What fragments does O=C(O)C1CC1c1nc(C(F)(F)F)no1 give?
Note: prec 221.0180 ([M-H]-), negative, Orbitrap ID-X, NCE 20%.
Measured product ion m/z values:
# +++ (above 30% of base peak)
41.998 221.017 [C7H4F3N2O3-]
# ++ (5-30%)
52.019 82.029 108.033 [C5H4N2O-] 157.021 [C6H3F2N2O-]
# + (below 5%)
54.034 177.028 [C6H4F3N2O-]
